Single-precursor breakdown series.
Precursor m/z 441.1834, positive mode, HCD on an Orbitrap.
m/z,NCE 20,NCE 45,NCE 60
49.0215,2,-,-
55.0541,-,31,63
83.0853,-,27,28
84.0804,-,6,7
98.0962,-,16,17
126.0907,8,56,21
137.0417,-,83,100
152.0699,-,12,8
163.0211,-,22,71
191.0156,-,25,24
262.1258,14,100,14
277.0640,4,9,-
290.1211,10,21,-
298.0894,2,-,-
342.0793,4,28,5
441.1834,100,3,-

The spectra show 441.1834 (C24H29N2O4S+) as the strongest signal at low energy, with 137.0417 (C8H9S+) taking its place at high energy.
{"adduct": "[M+H]+", "fragments": "342.0793 C18H16NO4S+, 290.1211 C16H20NO2S+, 262.1258 C15H20NOS+, 191.0156 C10H7O2S+, 163.0211 C9H7OS+, 152.0699 C8H10NO2+, 137.0417 C8H9S+, 126.0907 C7H12NO+", "formula": "C24H28N2O4S", "smiles": "N(C(=O)C1CCc2sc(C(=O)N3CCC(C)CC3)cc2C1)c1ccc2c(c1)OCCO2"}
